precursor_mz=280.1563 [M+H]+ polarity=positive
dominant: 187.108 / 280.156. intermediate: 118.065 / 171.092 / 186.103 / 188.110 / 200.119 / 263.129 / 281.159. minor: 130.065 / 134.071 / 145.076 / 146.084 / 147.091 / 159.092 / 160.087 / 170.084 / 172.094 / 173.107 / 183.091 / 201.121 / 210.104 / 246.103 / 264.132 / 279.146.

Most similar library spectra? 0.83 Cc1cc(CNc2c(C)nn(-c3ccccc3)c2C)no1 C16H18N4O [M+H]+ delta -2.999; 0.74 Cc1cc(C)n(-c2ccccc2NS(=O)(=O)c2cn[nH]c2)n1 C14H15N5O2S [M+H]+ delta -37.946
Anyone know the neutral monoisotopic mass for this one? 279.1484
From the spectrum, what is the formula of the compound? C16H17N5
Fragment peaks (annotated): 263.129 C16H15N4+, 200.119 C12H14N3+, 186.103 C11H12N3+, 171.092 C11H11N2+
2D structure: Cc1nn(-c2ccccc2)c(C)c1NCc1ncccn1
Proposed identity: 3,5-dimethyl-1-phenyl-N-[(pyrimidin-2-yl)methyl]-1H-pyrazol-4-amine
Which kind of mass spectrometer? Bruker timsTOF Pro 2
Which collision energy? 20 eV
CCS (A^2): 166.5
